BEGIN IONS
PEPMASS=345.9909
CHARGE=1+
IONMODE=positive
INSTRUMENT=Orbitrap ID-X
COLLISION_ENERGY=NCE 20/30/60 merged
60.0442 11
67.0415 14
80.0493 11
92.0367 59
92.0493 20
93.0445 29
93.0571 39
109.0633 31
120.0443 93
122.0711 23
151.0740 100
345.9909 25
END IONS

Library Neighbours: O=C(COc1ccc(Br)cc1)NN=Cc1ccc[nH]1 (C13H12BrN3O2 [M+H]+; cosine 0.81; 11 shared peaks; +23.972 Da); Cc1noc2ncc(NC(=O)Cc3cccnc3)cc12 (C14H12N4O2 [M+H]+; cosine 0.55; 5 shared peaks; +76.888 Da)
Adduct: [M+H]+
Formula: C13H10Cl3N3O2
Precursor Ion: C13H11Cl3N3O2+
Class: Phenol ethers
Groups: amide, benzene ring, aryl chloride
Smiles: O=C(COc1c(Cl)cc(Cl)cc1Cl)NN=Cc1ccc[nH]1
